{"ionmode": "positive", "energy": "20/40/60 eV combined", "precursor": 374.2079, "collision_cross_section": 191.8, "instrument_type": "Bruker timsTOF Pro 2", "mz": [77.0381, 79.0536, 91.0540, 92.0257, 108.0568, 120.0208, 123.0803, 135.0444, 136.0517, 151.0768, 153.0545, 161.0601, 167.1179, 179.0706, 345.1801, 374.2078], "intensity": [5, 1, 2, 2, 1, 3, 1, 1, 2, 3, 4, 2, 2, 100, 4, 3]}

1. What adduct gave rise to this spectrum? [M+H]+
2. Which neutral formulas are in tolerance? C11H29FN7O4P (+1.0 ppm), C20H27N3O4 (+1.3 ppm), C14H29F2N3O6 (-4.9 ppm); 54 CHNOPSFCl formulas within 10 ppm
3. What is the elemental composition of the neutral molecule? C20H27N3O4
4. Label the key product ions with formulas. 345.1801 C19H25N2O4+; 179.0706 C10H11O3+; 153.0545 C8H9O3+; 151.0768 C9H11O2+; 77.0381 C6H5+
5. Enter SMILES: CCn1nccc1C1OCCC1CNCc1cc(OC)c2c(c1)OCCO2
